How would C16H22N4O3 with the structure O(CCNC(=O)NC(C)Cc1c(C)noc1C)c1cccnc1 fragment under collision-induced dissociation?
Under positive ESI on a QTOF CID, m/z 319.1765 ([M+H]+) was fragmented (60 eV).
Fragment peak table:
# peak_mz,Intensity (%),assignment
80.050,24,C5H6N+
81.058,32,C5H7N+
87.056,36,C3H7N2O+
94.066,17,C6H8N+
95.073,19,C6H9N+
96.045,100,C5H6NO+
96.081,71,C6H10N+
138.092,18,C8H12NO+
Ion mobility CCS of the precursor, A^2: 166.4
